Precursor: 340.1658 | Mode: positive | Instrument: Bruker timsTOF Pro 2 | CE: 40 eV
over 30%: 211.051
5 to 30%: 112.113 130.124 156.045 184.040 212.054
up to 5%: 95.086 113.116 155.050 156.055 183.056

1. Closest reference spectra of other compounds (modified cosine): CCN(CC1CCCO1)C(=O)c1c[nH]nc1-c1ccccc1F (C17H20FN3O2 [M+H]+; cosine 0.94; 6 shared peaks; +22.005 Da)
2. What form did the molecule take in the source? [M+H]+
3. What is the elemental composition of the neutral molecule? C19H21N3O3
4. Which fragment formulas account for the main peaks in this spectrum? 211.051 C12H7N2O2+; 130.124 C7H16NO+; 112.113 C7H14N+
5. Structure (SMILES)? c1(C(=O)N2CCCCC(CO)C2)c[nH]nc1-c1cc2ccccc2o1
